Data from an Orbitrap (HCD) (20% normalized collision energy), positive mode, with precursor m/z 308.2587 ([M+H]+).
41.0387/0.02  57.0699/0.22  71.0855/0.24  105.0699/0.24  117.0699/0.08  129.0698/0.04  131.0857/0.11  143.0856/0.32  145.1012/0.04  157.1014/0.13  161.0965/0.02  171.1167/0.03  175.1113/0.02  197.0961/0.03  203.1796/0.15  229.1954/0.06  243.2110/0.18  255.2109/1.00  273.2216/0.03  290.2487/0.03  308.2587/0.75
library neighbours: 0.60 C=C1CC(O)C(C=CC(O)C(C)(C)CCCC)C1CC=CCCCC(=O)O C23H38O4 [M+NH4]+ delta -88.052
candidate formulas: C19H33NO2 (+1.0 ppm), C12H33N7S (-1.3 ppm), C16H34FNO3 (-2.8 ppm), C14H34ClN5 (+3.7 ppm)
formula: C19H33NO2
fragments: 255.2109 C19H27+; 243.2110 C18H27+; 203.1796 C15H23+; 157.1014 C12H13+; 143.0856 C11H11+; 105.0699 C8H9+; 71.0855 C5H11+; 57.0699 C4H9+
class: Amines
smiles: CCCCCCCCc1ccc(CCC(N)(CO)CO)cc1
name: Fingolimod
